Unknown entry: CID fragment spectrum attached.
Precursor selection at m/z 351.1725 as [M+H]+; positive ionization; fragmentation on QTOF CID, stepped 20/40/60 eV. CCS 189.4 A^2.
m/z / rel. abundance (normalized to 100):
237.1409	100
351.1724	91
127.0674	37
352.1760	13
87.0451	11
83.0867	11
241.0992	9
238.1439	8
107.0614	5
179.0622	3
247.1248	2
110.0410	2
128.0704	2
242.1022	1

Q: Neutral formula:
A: C18H23FN2O4
Q: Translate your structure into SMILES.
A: O=C(Nc1cc(NC(=O)C2COCCO2)ccc1F)C1CCCCC1
